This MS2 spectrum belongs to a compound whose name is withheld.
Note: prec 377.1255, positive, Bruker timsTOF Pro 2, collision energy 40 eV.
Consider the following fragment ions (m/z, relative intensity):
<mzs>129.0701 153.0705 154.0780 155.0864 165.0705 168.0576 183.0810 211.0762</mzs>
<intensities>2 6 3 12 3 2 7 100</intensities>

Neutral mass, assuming [M+H]+: 377.1255 - 1.0073 = 376.1182 Da.
The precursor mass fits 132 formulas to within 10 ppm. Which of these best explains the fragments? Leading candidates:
C17H17FN4O5 -0.2 ppm, 100%
C13H16N10O2S +1.0 ppm, 100%
C18H21N2O5P -1.6 ppm, 100%
C19H21ClN2O4 -2.0 ppm, 100%
C20H16N4O4 +2.8 ppm, 100%
Equal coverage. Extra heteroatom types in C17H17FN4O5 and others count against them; C20H16N4O4 stands (+2.8 ppm, RDBE 15).
MS2 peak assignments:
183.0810 C13H11O+, loss of C7H6N4O3
155.0864 C12H11+, loss of C8H6N4O4
154.0780 C12H10+, loss of C8H7N4O4
153.0705 C12H9+, loss of C8H8N4O4
Fragment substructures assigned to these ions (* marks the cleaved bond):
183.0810 *c1ccc(Oc2ccccc2)cc1C
Candidate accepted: Cc1cc(Oc2ccccc2)ccc1-c1nc(-c2cn(C)c(=O)[nH]c2=O)no1, C20H16N4O4.
